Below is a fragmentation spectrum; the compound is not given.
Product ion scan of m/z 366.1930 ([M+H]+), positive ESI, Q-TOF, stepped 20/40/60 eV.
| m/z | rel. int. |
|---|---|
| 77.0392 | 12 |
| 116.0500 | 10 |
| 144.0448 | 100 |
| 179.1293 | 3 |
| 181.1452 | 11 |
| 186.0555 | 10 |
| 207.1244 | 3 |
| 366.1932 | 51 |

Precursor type [M+H]+; M(neutral) = 366.1930 - 1.0073 = 365.1857 Da.
formula_candidates=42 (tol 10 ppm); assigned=C20H23N5O2; error=+1.5 ppm; rdbe=12
Explained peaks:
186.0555 C11H8NO2+, loss of C9H16N4
181.1452 C9H17N4+, loss of C11H7NO2
144.0448 C9H6NO+, loss of C11H18N4O
116.0500 C8H6N+, loss of C12H18N4O2
77.0392 C6H5+, loss of C14H19N5O2; phenyl
Here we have 4-(5-ethyl-1H-1,2,4-triazol-3-yl)-1-(5-methyl-3-phenyl-1,2-oxazole-4-carbonyl)piperidine, C20H23N5O2, whose SMILES is CCc1nc(C2CCN(C(=O)c3c(-c4ccccc4)noc3C)CC2)n[nH]1.
